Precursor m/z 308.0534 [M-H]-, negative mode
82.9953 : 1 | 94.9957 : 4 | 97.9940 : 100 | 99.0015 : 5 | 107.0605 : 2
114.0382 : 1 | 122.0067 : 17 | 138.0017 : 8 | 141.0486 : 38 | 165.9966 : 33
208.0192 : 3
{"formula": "C13H15N3O2S2", "smiles": "CC(C)c1cnc(NC(=O)CNC(=O)c2ccsc2)s1", "instrument": "Bruker timsTOF Pro 2", "collision_energy": "40 eV", "ccs": "177.2"}
